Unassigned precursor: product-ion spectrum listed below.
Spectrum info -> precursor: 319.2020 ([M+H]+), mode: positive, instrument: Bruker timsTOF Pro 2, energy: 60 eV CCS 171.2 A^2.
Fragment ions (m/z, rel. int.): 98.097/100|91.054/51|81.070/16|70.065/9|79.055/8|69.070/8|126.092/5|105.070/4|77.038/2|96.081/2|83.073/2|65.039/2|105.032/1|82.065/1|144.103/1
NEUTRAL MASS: 318.1943
PRECURSOR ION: C18H27N2O3+
FRAGMENTS: 98.097 C6H12N+, 91.054 C7H7+, 81.070 C6H9+, 79.055 C6H7+, 70.065 C4H8N+
DIAGNOSTIC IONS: 77.038 = phenyl
FORMULA: C18H26N2O3
RDBE: 7
GROUPS: carboxylic acid; urea; benzene ring; piperidine
SMILES: CC1CC(C(=O)O)CN(C(=O)NCC(C)(C)c2ccccc2)C1
